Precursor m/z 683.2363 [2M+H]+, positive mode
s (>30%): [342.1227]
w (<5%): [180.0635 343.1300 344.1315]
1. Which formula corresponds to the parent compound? C16H15F4N3O
2. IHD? 9
3. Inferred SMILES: O=C(c1ccc(-n2cccn2)c(F)c1)N1CCCC(C(F)(F)F)C1
4. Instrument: Bruker timsTOF Pro 2
5. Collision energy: stepped 20/40/60 eV
6. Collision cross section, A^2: 243.7
